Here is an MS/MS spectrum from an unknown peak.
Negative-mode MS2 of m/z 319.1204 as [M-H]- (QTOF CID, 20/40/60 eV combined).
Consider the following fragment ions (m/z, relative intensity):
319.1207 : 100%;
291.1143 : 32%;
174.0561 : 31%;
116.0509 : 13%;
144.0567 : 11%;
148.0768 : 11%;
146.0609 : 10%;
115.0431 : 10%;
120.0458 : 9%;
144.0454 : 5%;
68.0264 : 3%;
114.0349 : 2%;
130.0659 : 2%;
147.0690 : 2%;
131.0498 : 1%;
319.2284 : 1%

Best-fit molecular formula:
C18H16N4O2
Identify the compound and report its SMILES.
O=C(c1cccc(-n2ccnn2)c1)N1CCCc2cccc(O)c21
